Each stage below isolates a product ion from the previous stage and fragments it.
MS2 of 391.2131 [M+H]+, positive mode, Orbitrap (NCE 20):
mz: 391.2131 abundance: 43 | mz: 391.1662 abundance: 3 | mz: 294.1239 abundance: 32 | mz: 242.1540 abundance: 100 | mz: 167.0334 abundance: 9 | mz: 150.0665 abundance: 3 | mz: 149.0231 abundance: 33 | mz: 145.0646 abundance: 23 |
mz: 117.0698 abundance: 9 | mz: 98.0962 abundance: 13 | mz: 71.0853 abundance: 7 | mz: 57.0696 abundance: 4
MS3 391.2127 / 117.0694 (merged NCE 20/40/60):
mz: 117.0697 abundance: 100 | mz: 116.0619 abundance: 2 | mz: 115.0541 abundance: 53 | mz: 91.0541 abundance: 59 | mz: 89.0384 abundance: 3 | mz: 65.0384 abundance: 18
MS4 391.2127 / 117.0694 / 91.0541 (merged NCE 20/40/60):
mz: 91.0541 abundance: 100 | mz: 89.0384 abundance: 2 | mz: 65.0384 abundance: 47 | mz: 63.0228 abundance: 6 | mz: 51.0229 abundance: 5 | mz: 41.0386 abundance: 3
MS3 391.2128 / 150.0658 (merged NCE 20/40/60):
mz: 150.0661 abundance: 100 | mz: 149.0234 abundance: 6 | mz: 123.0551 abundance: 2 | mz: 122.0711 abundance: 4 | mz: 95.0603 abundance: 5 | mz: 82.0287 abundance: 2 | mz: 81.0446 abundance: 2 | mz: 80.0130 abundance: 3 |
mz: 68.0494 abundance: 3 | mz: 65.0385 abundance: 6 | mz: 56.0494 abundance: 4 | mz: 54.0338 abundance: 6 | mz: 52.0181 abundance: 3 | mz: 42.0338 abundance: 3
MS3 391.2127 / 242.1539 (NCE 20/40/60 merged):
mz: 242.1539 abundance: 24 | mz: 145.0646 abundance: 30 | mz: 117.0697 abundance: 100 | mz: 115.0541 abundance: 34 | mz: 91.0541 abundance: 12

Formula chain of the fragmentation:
C23H27N4O2+, minus C14H18N4O2 gives C9H9+, minus C2H2 gives C7H7+
C23H27N4O2+, minus C16H19NO gives C7H8N3O+
C23H27N4O2+, minus C7H7N3O gives C16H20NO+
formula: C23H26N4O2
smiles: Cc1cn2nc(OCC3CCN(C(=O)C4(c5ccccc5)CC4)CC3)ccc2n1
